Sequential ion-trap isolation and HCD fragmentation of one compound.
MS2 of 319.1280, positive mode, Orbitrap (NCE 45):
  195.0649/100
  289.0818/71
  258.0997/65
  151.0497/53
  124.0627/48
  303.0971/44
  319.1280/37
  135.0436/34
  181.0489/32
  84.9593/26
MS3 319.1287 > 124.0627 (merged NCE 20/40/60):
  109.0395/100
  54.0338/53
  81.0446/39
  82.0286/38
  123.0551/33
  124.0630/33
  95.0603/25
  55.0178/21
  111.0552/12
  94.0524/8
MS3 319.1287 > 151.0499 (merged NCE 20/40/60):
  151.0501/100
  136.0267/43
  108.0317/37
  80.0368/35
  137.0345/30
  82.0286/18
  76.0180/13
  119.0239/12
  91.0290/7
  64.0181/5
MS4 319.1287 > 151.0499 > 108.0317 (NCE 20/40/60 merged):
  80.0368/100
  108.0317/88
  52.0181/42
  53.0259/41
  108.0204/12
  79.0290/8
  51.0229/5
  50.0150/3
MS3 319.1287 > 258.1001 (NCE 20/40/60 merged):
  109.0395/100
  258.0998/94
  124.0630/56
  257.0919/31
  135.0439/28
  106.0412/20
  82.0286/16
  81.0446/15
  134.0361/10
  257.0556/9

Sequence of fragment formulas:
C16H19N2O5+ -(C10H11O4)-> C6H8N2O+
C16H19N2O5+ -(C9H12O3)-> C7H7N2O2+ -(C2H3O)-> C5H4N2O+
C16H19N2O5+ -(C2H5O2)-> C14H14N2O3+
Q: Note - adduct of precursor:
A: [M+H]+
Q: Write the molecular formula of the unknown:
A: C16H18N2O5
Q: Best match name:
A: 3,4,5-trimethoxy-N-(6-methoxypyridin-3-yl)benzamide
Q: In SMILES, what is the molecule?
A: COc1ccc(NC(=O)c2cc(OC)c(OC)c(OC)c2)cn1
